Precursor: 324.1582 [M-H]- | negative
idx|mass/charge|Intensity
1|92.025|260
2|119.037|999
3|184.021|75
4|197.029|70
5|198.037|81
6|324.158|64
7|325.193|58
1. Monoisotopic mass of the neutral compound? 325.1651
2. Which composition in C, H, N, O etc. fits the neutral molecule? C16H19N7O
3. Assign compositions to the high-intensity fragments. 119.037 C5H3N4-; 92.025 C4H2N3-
4. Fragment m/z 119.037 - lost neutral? C11H15N3O
5. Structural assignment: Cc1nn(C)c(C)c1C1C(Nc2cnc(C#N)cn2)CC(=O)N1C
6. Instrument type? Bruker timsTOF Pro 2
7. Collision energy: 40 eV
8. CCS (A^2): 186.8
